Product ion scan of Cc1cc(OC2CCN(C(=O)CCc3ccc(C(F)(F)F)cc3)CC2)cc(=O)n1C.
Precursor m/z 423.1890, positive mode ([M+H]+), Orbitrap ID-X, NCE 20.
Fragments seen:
84.0805 (35) (C5H10N+)
140.0704 (100) (C7H10NO2+)
152.0704 (4) (C8H10NO2+)
264.1194 (7) (C15H16F2NO+)
284.1258 (40) (C15H17F3NO+)
340.1154 (20)
403.1830 (20) (C22H25F2N2O3+)
423.1888 (94) (C22H26F3N2O3+)
